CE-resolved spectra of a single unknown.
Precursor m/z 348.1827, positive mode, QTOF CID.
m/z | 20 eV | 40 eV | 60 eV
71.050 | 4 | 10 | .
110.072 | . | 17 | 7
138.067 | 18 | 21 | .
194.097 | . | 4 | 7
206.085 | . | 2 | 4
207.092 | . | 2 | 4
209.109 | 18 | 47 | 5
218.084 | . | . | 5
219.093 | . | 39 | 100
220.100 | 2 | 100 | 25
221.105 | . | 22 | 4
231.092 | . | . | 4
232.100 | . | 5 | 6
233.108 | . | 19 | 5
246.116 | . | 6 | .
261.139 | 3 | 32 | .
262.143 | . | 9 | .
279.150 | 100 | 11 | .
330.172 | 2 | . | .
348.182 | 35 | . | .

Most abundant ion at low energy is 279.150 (C18H19N2O+); at high energy it is 219.093 (C15H11N2+).
{"adduct": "[M+H]+", "fragments": "279.150 C18H19N2O+; 261.139 C18H17N2+; 233.108 C16H13N2+; 220.100 C15H12N2+; 219.093 C15H11N2+; 209.109 C14H13N2+; 138.067 C6H8N3O+; 110.072 C5H8N3+", "formula": "C20H21N5O", "smiles": "O=C(CCCn1cncn1)Nc1ccccc1N1CCc2ccccc21"}
